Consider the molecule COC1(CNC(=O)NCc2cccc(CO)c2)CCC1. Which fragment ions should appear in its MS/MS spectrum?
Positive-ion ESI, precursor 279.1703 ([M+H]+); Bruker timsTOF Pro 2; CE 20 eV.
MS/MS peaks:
**LOW (≤ 5 %)** 99.081 105.070 141.071 146.062
**MID (5–30 %)** 67.054 82.065 121.065 157.102 169.102 186.128 229.134 261.160 279.170
**HIGH (> 30 %)** 84.081 116.107 247.145
